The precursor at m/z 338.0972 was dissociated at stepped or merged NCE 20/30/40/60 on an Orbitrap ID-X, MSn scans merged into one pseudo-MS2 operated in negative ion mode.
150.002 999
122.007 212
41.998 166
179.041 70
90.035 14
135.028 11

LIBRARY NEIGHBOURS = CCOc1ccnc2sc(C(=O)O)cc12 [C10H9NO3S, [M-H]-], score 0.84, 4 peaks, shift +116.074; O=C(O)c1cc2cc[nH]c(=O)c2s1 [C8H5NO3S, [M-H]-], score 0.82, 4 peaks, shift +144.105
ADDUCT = [M-H]-
NEUTRAL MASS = 339.1041
FORMULA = C18H17N3O2S
FRAGMENTS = 150.002 C7H4NOS-, 122.007 C6H4NS-, 41.998 CNO-
DIAGNOSTIC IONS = 41.998 = cyanate
SMILES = CCC(=O)Nc1ccc(SCc2nnc(-c3ccccc3)o2)cc1
NAME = N-(4-{[(5-PHENYL-1,3,4-OXADIAZOL-2-YL)METHYL]SULFANYL}PHENYL)PROPANAMIDE
